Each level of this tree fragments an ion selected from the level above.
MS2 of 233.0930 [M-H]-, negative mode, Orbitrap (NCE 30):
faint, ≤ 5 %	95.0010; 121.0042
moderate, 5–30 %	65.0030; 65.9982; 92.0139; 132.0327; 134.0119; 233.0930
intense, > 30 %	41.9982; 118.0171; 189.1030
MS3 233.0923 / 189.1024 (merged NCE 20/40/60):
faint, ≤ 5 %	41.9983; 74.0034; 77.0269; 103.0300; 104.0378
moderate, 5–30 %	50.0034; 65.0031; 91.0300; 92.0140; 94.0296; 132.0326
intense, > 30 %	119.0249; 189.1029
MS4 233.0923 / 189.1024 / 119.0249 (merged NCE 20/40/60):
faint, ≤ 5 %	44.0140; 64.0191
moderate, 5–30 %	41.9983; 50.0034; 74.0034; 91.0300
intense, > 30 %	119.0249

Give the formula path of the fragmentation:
C12H13N2O3-, minus CO2 gives C11H13N2O-, minus C5H10 gives C6H3N2O-
- Which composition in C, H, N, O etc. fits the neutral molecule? C12H14N2O3
- Translate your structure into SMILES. CC(C)(C)Cc1noc2ncc(C(=O)O)cc12
- Name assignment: 3-(2,2-dimethylpropyl)-[1,2]oxazolo[5,4-b]pyridine-5-carboxylic acid
